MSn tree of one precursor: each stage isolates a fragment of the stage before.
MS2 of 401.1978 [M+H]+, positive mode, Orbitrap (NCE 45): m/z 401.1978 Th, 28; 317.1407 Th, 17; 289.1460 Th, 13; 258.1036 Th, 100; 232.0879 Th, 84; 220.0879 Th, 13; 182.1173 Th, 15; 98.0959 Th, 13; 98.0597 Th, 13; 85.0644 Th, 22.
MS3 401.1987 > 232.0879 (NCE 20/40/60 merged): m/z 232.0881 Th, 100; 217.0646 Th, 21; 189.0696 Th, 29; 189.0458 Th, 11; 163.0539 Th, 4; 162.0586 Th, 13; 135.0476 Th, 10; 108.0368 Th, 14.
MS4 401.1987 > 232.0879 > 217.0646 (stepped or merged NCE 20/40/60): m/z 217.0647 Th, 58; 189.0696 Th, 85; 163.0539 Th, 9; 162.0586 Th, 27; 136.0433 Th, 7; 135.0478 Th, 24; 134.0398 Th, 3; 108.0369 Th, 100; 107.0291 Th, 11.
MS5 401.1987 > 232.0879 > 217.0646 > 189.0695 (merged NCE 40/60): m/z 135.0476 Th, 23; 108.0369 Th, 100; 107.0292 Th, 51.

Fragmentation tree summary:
C21H26FN4O3+ -(C9H15NO2)-> C12H11FN3O+ -(CH3)-> C11H8FN3O+ -(CO)-> C10H8FN3+
Q: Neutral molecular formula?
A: C21H25FN4O3
Q: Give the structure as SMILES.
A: COc1ccc(-c2ncnc(N3CC(N(C)C(=O)C4CCCCO4)C3)c2F)cc1
